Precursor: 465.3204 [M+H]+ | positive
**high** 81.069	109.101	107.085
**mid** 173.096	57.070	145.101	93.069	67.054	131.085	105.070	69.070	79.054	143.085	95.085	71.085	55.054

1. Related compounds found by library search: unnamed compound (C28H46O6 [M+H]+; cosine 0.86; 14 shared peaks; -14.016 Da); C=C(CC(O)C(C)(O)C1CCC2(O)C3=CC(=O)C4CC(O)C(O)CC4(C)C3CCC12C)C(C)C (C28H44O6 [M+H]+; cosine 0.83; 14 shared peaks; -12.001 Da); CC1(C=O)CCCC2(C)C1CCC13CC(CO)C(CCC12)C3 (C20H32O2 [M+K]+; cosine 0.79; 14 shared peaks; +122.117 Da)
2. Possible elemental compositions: C21H37FN10O (-1.0 ppm), C27H44O6 (-1.4 ppm), C16H37F5N10 (+1.8 ppm), C23H41ClN8 (-2.5 ppm), C28H48OS2 (-3.3 ppm); 27 CHNOPSFCl formulas within 5 ppm
3. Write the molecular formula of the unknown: C27H44O6
4. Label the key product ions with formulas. 173.096 C12H13O+, 145.101 C11H13+, 109.101 C8H13+, 107.085 C8H11+, 93.069 C7H9+, 81.069 C6H9+, 67.054 C5H7+, 57.070 C4H9+
5. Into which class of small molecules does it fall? Steroids and steroid derivatives
6. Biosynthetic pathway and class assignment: Terpenoids / Steroids / Ecdysteroids
7. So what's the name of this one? Ponasterone A
8. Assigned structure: CC(C)CCC(O)C(C)(O)C1CCC2(O)C3=CC(=O)C4CC(O)C(O)CC4(C)C3CCC12C
9. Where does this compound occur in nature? Taxus cuspidata, Taxus brevifolia and 6 more
10. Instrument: Orbitrap ID-X
11. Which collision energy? NCE 60%
